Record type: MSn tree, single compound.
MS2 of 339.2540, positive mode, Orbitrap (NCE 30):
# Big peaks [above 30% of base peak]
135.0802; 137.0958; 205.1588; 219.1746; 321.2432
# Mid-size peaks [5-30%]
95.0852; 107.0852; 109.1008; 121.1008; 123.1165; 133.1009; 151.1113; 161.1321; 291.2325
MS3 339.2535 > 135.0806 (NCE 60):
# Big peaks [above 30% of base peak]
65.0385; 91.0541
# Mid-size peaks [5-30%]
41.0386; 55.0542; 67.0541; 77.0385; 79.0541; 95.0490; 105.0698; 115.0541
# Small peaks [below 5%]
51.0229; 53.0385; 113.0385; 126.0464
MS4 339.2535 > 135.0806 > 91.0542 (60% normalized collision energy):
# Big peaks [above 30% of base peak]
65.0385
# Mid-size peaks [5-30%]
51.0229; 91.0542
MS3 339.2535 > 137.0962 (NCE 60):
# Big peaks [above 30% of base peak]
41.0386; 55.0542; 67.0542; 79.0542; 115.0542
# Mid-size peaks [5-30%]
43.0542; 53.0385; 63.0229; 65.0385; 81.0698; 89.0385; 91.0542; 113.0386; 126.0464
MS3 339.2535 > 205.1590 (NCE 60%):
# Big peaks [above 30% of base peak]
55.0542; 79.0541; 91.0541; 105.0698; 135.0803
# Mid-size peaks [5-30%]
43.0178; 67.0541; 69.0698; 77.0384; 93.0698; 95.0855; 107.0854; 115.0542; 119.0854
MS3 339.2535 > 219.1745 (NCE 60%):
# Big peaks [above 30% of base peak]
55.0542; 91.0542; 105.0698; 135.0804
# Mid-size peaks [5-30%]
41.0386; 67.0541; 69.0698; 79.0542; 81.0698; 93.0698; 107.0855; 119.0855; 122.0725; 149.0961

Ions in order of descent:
C20H35O4+ -(C11H24O3)-> C9H11O+ -(C2H4O)-> C7H7+
C20H35O4+ -(C11H22O3)-> C9H13O+
C20H35O4+ -(C6H14O3)-> C14H21O+
C20H35O4+ -(C5H12O3)-> C15H23O+
adduct	[M+H]+
formula	C20H34O4
smiles	CC1=CC(=O)C2C(C)(C)CCCC2(C)C1CCC(C)(O)C(O)CO
